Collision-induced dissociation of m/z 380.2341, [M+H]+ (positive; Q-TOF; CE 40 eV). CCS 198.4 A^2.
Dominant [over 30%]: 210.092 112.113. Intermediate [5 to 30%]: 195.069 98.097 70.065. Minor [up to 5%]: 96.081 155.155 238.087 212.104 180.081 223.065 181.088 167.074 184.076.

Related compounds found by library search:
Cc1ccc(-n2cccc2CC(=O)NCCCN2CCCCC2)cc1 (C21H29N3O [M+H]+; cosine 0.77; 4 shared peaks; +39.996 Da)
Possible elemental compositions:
C16H29N9S (+0.4 ppm), C15H31ClFN7O (+1.5 ppm), C23H29N3O2 (+2.2 ppm), C16H34N3O5P (+8.5 ppm); 36 CHNOPSFCl formulas within 10 ppm
Molecular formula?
C23H29N3O2
PRECURSOR_FORMULA:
C23H30N3O2+
Structure, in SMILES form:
COc1ccc2ccccc2c1-c1cc(CN2CCC(NC(C)C)CC2)on1
